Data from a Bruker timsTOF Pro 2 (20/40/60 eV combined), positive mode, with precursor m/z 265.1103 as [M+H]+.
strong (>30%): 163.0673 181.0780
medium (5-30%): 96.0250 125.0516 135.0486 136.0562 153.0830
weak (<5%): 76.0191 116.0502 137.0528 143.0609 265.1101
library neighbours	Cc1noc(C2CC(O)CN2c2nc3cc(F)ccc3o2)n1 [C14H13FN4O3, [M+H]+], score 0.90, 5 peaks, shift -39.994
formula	C12H13FN4O2
fragments	181.0780 C9H10FN2O+; 163.0673 C9H8FN2+; 153.0830 C8H10FN2+; 137.0528 C7H6FN2+; 136.0562 C8H7FN+; 135.0486 C8H6FN+; 125.0516 C6H6FN2+; 96.0250 C5H3FN+
smiles	Cc1noc(C2CC(O)CN2c2ncccc2F)n1
name	(3S,5R)-1-(3-fluoropyridin-2-yl)-5-(3-methyl-1,2,4-oxadiazol-5-yl)pyrrolidin-3-ol
